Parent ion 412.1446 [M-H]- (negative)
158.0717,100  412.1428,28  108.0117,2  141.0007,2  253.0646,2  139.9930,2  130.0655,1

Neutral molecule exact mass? 413.1522
Candidate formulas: C19H25ClFN3O4 (+0.3 ppm), C20H23N5O3S (-0.7 ppm), C14H24N9O2PS (+1.8 ppm), C22H24ClN3O3 (+3.0 ppm); 68 CHNOPSFCl formulas within 5 ppm
Which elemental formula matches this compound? C20H23N5O3S
Which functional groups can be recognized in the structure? amide; sulfonamide; benzene ring; pyridine; pyrazole
Enter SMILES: Cc1cc(-c2cccnc2)nn1CCNC(=O)c1ccc(S(=O)(=O)N(C)C)cc1
Which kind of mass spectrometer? Orbitrap ID-X
Which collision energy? NCE 20/30/45/60 merged
